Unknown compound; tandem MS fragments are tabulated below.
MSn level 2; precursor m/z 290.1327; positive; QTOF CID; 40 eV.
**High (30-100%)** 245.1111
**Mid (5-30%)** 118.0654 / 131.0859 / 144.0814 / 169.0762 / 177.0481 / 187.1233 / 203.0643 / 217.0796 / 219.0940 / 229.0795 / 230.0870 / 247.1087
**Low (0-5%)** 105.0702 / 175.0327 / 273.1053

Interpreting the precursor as [M+H]+ gives M = 290.1327 - 1.0073, i.e. 289.1254 Da.
Even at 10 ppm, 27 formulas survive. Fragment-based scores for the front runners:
C9H18F3N3O4 +1.7 ppm, 74%
C15H19N3OS +1.9 ppm, 92%
C14H21ClFNO2 +3.2 ppm, 72%
C13H21FNO3P +3.9 ppm, 79%
Formula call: C15H19N3OS | +1.9 ppm | RDBE 8
Breaking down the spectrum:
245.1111 C14H17N2S+, loss of formamide (or NH3 + CO) (CH3NO)
219.0940 C12H15N2S+, loss of C3H5NO
217.0796 C12H13N2S+, loss of C3H7NO
203.0643 C11H11N2S+, loss of C4H9NO
187.1233 C12H15N2+, loss of C3H5NOS
Annotated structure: 2-({1-[4-(propan-2-yl)phenyl]-1H-imidazol-2-yl}sulfanyl)propanamide (C15H19N3OS), CC(Sc1nccn1-c1ccc(C(C)C)cc1)C(N)=O
